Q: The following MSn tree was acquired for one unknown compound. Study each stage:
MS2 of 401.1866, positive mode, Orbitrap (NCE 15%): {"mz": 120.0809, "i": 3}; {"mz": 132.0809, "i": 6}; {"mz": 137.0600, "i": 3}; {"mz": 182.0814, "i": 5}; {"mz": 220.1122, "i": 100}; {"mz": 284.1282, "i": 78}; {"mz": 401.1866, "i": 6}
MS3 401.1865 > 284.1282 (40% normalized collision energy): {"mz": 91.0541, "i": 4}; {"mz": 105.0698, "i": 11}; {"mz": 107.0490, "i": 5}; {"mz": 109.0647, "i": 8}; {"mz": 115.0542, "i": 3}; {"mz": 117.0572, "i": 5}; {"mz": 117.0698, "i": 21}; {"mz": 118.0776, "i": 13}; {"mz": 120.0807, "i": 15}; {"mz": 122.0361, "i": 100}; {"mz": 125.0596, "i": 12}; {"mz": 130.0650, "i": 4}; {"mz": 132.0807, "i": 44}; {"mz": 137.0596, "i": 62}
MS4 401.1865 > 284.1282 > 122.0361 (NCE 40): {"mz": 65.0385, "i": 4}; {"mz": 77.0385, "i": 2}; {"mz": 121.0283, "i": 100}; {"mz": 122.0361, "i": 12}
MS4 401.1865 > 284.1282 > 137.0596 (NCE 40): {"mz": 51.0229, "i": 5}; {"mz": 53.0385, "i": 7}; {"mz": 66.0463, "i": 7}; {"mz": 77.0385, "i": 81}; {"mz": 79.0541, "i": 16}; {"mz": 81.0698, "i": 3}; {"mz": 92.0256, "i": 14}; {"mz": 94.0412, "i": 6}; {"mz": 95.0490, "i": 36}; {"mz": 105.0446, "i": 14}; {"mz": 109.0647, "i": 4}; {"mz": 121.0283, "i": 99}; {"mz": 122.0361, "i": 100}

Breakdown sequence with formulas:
C25H25N2O3+ -(C8H7N)-> C17H18NO3+ -(C10H12NO)-> C7H6O2+
C25H25N2O3+ -(C8H7N)-> C17H18NO3+ -(C9H9NO)-> C8H9O2+
Question: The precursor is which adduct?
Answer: [M+H]+
Question: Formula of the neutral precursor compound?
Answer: C25H24N2O3
Question: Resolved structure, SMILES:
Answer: COc1ccccc1OCC(=O)NCC(c1ccccc1)c1c[nH]c2ccccc12
